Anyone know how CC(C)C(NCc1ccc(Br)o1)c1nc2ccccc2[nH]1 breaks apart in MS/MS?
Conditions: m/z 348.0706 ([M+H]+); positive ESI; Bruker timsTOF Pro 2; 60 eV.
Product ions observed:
strong (>30%): 130.9494 119.0608
medium (5-30%): 158.9445 158.0841 173.1082 132.0687 157.0767 92.0500
Ion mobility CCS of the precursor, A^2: 167.3
